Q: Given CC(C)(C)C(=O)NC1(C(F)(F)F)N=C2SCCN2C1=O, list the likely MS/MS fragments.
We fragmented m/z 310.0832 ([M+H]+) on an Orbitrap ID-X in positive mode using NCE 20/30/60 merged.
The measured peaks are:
          mz       height
     41.0385          3.4
     57.0697         84.0
     86.0056          2.3
    129.0116         28.8
    156.0089          7.9
    183.0199         16.6
    226.0256         15.4
    266.0930          2.7
    310.0829        100.0
